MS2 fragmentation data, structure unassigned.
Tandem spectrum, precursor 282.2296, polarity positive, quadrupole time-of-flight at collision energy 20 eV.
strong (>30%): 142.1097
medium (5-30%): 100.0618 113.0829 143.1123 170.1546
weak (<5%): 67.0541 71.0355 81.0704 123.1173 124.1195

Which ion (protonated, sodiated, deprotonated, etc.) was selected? [M+H]+. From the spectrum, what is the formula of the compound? C14H27N5O. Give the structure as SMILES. CCCn1nnnc1CNC(C)(CO)C1CCCCC1. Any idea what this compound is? 2-cyclohexyl-2-{[(1-propyl-1H-1,2,3,4-tetrazol-5-yl)methyl]amino}propan-1-ol.
